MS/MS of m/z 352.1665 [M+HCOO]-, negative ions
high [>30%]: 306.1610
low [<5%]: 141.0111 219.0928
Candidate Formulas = C19H21N3O (-0.5 ppm), C11H23ClFN7 (-1.5 ppm), C11H25N5O3S (+1.6 ppm), C14H21F4N3 (+3.7 ppm), C16H22FN3O2 (-4.3 ppm); 8 CHNOPSFCl formulas within 5 ppm
Formula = C19H21N3O
Fragments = 306.1610 C19H20N3O-
Smiles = CC(C)C(=O)NC(Cc1ccccc1)c1nc2ccccc2[nH]1
Instrument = Orbitrap ID-X
Collision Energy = NCE 20
